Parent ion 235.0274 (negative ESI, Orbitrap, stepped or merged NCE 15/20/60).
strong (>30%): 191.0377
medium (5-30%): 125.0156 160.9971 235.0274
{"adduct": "[M-H]-", "candidate_formulas": "C8H13Cl2F3 (+0.2 ppm), C5H10F2O8 (+1.3 ppm), C11H9ClN2O2 (-2.5 ppm); 11 CHNOPSFCl formulas within 5 ppm", "formula": "C11H9ClN2O2", "fragments": "191.0377 C10H8ClN2-", "neutral_losses": "CO2 (carbon dioxide) to 191.0377", "smiles": "c1nn(Cc2cccc(Cl)c2)cc1C(=O)O", "name": "1-(3-chlorobenzyl)-1H-pyrazole-4-carboxylic acid"}
